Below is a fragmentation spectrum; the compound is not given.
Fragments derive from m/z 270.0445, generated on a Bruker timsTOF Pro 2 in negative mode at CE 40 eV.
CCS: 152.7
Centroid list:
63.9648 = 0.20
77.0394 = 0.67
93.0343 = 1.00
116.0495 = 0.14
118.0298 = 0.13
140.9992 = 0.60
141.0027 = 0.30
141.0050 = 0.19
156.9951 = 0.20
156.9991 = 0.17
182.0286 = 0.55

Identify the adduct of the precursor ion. [M-H]-. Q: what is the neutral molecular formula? C11H13NO5S. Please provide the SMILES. O=C(O)c1ccccc1S(=O)(=O)N1CCOCC1.
